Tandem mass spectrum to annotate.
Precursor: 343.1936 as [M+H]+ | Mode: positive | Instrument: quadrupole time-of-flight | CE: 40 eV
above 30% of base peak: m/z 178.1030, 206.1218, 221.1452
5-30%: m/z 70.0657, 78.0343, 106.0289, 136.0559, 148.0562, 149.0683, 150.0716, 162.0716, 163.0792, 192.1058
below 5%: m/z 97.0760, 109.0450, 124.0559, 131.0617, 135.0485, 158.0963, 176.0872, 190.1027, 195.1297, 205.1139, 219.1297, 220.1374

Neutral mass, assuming [M+H]+: 343.1936 - 1.0073 = 342.1863 Da.
Neutral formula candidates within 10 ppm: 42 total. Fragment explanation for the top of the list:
C16H24F2N4O2 -1.2 ppm, 85%
C19H23FN4O +2.1 ppm, 85%
C17H28FN2O2P -2.7 ppm, 85%
C12H20F2N10 +6.7 ppm, 78%
C16H27FN4OS -7.7 ppm, 85%
Equal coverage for C19H23FN4O and C16H24F2N4O2 in the MS/MS; the formula we report is C19H23FN4O (+2.1 ppm, RDBE 10).
Candidate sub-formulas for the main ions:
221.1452 C13H18FN2+, loss of C6H6N2O
206.1218 C12H15FN2+, loss of C7H9N2O
178.1030 C11H13FN+, loss of C8H11N3O
106.0289 C6H4NO+, loss of C13H20FN3
70.0657 C4H8N+, loss of C15H16FN3O
Taken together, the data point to N-{1-[5-fluoro-2-(4-methylpiperazin-1-yl)phenyl]ethyl}pyridine-2-carboxamide (C19H23FN4O; CC(NC(=O)c1ccccn1)c1cc(F)ccc1N1CCN(C)CC1).
